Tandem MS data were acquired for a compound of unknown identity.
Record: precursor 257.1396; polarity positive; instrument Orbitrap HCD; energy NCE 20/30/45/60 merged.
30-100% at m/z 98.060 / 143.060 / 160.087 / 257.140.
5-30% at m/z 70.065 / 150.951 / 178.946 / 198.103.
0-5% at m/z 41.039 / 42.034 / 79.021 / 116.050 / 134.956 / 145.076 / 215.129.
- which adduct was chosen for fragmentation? [M+H]+
- Mass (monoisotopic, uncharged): 256.1324
- Deduce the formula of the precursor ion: C14H17N4O+
- Write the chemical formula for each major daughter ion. 198.103 C12H12N3+, 160.087 C9H10N3+, 145.076 C9H9N2+, 143.060 C9H7N2+, 98.060 C5H8NO+, 70.065 C4H8N+, 42.034 C2H4N+
- Loss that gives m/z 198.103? C2H5NO
- State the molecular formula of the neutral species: C14H16N4O
- What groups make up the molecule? lactam; aniline nitrogen; benzene ring; pyrimidine
- Assigned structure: Cc1ccc2ncnc(NC3CC(=O)N(C)C3)c2c1
